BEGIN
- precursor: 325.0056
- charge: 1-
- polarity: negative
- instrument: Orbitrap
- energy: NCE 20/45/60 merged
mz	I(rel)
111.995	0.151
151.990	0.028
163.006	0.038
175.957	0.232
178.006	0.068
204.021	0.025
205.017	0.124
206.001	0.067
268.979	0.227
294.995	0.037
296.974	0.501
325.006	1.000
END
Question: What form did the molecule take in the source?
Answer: [M-H]-
Question: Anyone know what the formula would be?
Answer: C13H11ClN2O4S
Question: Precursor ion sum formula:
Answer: C13H10ClN2O4S-
Question: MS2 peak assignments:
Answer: 296.974 C11H6ClN2O4S-, 268.979 C10H6ClN2O3S-, 175.957 C5H3ClNO2S-
Question: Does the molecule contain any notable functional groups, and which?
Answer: aniline nitrogen; sulfonamide; benzene ring; pyridine; aryl chloride
Question: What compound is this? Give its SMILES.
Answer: O=S(=O)(Nc1ccc2c(c1)OCCO2)c1ccc(Cl)nc1
